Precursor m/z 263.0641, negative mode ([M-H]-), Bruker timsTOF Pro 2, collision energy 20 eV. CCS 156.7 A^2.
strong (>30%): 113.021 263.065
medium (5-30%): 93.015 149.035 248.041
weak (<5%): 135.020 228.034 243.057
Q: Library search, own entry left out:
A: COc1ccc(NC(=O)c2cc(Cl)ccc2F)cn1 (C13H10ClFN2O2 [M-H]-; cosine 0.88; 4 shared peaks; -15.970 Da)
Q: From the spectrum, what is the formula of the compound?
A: C13H10F2N2O2
Q: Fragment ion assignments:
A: 248.041 C12H6F2N2O2-; 149.035 C7H5N2O2-; 113.021 C6H3F2-; 93.015 C6H2F-
Q: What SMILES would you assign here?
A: c1(F)ccc(C(=O)Nc2ccc(OC)nc2)c(F)c1
